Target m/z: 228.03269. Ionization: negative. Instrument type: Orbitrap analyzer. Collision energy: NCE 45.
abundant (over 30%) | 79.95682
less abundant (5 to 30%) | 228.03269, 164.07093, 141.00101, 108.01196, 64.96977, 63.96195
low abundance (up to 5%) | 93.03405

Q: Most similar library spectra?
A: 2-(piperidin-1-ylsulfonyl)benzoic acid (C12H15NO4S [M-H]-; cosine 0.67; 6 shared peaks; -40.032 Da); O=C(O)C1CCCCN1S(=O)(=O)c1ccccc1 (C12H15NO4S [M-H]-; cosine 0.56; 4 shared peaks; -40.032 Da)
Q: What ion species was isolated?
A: [M-H]-
Q: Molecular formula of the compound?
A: C9H11NO4S
Q: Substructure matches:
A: carboxylic acid, sulfonamide, benzene ring
Q: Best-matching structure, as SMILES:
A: S(=O)(=O)(c1ccccc1C(=O)O)N(C)C
